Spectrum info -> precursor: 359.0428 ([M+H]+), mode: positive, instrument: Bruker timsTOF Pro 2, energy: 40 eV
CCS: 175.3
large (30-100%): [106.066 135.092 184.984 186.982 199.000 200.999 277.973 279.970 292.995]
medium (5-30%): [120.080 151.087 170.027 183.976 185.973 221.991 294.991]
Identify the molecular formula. C14H19BrN2O2S. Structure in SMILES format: C#CC(C)(C)N(C)S(=O)(=O)c1cc(N(C)C)ccc1Br.
